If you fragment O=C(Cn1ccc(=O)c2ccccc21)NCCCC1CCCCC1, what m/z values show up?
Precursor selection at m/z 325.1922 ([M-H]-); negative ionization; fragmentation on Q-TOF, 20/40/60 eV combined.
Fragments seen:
102.0348 7
128.0507 10
144.0453 18
157.0536 12
158.0611 100
325.1927 43
